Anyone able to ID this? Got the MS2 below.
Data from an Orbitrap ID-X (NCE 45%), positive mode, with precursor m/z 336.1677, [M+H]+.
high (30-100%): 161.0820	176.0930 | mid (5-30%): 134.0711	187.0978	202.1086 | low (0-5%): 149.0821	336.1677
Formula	C16H17N9
Smiles	Cn1cnc2c(N3CCN(c4ccn5nccc5n4)CC3)ncnc21
